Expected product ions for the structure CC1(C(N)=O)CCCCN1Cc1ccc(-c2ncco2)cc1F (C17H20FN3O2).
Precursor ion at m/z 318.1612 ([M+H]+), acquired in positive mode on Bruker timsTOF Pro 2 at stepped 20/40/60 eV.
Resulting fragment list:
75.024 (3), 98.097 (2, C6H12N+), 101.039 (16), 121.045 (6, C8H6F+), 148.056 (44, C9H7FN+), 176.051 (100, C10H7FNO+), 273.140 (30, C16H18FN2O+), 318.162 (23, C17H21FN3O2+)
